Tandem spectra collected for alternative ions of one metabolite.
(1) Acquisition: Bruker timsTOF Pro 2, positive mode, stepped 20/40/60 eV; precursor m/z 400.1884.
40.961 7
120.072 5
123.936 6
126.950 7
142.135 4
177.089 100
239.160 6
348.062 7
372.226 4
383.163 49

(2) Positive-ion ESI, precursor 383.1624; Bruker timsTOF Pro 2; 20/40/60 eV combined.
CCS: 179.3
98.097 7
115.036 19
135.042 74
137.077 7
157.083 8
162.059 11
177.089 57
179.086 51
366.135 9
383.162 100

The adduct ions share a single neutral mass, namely 382.1546 from 400.1884 as [M+NH4]+; 382.1551 from 383.1624 as [M+H]+.
What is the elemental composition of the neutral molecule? C16H25F3N2O3S. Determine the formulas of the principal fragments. from the [M+NH4]+ precursor, 383.163 C16H26F3N2O3S+, 177.089 C9H12F3+, 120.072 C4H12N2S+. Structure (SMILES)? NS(=O)(=O)CC1CCCN(C(=O)C2C3CCC(CC3)C2C(F)(F)F)C1.
